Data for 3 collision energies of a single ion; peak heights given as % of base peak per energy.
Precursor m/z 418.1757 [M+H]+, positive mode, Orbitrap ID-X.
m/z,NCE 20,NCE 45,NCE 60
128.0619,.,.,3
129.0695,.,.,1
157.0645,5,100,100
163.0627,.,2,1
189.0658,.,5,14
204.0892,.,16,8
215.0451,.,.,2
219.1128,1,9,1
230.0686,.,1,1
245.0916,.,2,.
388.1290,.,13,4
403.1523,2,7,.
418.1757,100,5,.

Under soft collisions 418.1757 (C24H24N3O4+) leads; under hard collisions 157.0645 (C11H9O+) leads.
- Proposed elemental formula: C24H23N3O4
- In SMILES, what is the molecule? COc1ccc(OC)c(-c2cc(C(=O)NCc3ccc(-c4ccoc4)cc3)n(C)n2)c1
